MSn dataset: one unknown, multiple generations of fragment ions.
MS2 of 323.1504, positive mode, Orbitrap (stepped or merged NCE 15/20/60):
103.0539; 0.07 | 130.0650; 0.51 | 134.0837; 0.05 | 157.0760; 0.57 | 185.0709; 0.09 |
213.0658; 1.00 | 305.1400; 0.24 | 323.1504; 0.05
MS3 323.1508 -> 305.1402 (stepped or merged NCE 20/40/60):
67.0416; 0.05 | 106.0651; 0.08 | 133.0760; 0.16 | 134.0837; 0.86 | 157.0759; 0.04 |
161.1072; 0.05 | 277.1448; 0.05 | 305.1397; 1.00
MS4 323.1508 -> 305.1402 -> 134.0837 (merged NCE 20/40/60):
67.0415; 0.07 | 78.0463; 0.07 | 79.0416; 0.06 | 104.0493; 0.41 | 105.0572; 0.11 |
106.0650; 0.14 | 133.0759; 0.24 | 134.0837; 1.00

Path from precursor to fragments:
C18H19N4O2+ -(H2O)-> C18H17N4O+ -(C10H7N2O)-> C8H10N2+
{"adduct": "[M+H]+", "formula": "C18H18N4O2", "smiles": "O=C(Cn1cc(-c2ccccc2)ncc1=O)NCCn1cccc1"}
